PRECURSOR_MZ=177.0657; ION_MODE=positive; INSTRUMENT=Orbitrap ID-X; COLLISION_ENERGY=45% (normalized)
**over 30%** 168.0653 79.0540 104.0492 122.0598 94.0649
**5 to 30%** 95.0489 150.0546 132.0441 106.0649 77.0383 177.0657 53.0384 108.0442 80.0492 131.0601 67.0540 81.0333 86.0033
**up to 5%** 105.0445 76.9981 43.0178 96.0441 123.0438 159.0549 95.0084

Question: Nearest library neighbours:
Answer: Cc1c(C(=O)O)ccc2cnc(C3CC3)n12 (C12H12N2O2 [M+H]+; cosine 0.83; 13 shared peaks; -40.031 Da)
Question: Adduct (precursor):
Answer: [M+H]+
Question: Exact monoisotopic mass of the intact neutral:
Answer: 176.0586
Question: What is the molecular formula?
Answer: C9H8N2O2
Question: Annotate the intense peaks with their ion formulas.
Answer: 131.0601 C8H7N2+
Question: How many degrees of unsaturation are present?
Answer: 7
Question: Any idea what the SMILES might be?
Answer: Cc1c(C(=O)O)ccc2cncn12
